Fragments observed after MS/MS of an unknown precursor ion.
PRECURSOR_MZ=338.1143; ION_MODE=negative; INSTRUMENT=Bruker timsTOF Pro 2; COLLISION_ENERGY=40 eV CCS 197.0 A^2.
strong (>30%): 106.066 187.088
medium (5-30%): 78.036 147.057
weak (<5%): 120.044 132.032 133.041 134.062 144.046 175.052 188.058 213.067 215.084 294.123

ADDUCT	[M-H]-
NEUTRAL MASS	339.1219
FRAGMENTS	187.088 C11H11N2O-, 175.052 C9H7N2O2-, 147.057 C8H7N2O-, 106.066 C7H8N-, 78.036 C5H4N-
FORMULA	C18H17N3O4
RDBE	12
GROUPS	carboxylic acid, amide, lactam, benzene ring, pyridine
SMILES	Cc1ccc(N2CCC(NC(=O)c3ccc(C(=O)O)nc3)C2=O)cc1
NAME	5-{[1-(4-methylphenyl)-2-oxopyrrolidin-3-yl]carbamoyl}pyridine-2-carboxylic acid
